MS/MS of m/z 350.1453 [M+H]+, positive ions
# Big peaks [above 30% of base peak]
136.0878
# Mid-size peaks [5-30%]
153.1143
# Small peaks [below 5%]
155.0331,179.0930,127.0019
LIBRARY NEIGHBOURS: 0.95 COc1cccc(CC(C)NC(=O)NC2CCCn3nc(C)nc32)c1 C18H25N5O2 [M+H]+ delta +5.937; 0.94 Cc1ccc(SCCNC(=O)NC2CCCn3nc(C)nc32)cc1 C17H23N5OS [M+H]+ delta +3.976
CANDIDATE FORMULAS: C14H23NO9 (+2.1 ppm), C16H20FN5OS (+2.2 ppm), C15H25ClFN3OS (-3.1 ppm), C11H20F5N5S (+5.9 ppm), C13H26F3NO2S2 (+6.6 ppm); 63 CHNOPSFCl formulas within 10 ppm
FORMULA: C16H20FN5OS
GROUPS: urea, thioether, benzene ring, aryl fluoride
SMILES: Cc1nc2n(n1)CCCC2NC(=O)NCCSc1ccccc1F
INSTRUMENT: Bruker timsTOF Pro 2
COLLISION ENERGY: 40 eV
CCS: 177.4
